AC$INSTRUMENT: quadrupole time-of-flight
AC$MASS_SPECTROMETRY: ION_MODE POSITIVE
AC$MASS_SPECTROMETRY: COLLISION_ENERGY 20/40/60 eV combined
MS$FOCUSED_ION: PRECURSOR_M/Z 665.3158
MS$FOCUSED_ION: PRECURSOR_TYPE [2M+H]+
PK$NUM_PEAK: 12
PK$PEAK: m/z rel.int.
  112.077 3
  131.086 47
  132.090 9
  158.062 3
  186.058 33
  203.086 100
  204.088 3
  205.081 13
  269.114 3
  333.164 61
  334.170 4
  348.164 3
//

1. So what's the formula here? C18H24N2O2S
2. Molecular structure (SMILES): NC(=O)C1CCCN(C(=O)CSC2CCCc3ccccc32)C1
